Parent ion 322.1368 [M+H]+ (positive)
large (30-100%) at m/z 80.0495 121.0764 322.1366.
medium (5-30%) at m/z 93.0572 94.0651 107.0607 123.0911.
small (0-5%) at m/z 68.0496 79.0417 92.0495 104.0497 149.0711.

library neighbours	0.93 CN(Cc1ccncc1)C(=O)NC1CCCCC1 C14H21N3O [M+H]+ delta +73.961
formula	C16H17F2N3O2
precursor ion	C16H18F2N3O2+
fragments	123.0911 C7H11N2+; 121.0764 C7H9N2+; 107.0607 C6H7N2+; 94.0651 C6H8N+; 93.0572 C6H7N+; 92.0495 C6H6N+; 80.0495 C5H6N+
smiles	CN(Cc1ccncc1)C(=O)NCCOc1ccc(F)c(F)c1
instrument	Bruker timsTOF Pro 2
collision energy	20/40/60 eV combined
ccs	166.2
